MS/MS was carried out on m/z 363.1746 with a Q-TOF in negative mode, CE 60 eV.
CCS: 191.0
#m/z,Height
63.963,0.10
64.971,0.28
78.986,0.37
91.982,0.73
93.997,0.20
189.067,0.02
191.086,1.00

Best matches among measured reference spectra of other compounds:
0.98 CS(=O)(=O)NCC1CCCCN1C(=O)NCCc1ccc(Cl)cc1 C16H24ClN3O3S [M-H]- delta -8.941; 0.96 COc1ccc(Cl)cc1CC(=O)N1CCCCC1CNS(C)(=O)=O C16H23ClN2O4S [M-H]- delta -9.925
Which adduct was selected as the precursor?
[M-H]-
Provide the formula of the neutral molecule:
C19H28N2O3S
Q: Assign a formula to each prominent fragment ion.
191.086 C7H15N2O2S-; 93.997 CH4NO2S-; 91.982 CH2NO2S-; 78.986 CH3O2S-; 64.971 HO2S-
What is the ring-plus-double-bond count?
7
Molecular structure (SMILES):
CS(=O)(=O)NCC1CCCCN1C(=O)Cc1ccc2c(c1)CCCC2
